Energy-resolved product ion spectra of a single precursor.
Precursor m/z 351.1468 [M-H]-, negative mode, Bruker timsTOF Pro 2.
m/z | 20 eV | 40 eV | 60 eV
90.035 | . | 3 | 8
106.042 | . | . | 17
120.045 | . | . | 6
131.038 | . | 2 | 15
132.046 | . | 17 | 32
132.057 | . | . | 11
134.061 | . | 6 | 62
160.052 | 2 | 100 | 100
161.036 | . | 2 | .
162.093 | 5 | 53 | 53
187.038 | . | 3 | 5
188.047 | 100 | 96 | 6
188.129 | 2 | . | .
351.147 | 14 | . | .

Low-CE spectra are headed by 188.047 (C9H6N3O2-); high-CE spectra are headed by 160.052 (C8H6N3O-).
{"fragments": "188.047 C9H6N3O2-; 162.093 C10H12NO-; 160.052 C8H6N3O-; 134.061 C8H8NO-; 132.057 C7H6N3-; 132.046 C8H6NO-; 106.042 C5H4N3-", "formula": "C19H20N4O3", "smiles": "Cc1[nH]c2ccnn2c(=O)c1CC(=O)N1CCC(C)c2cccc(O)c21"}
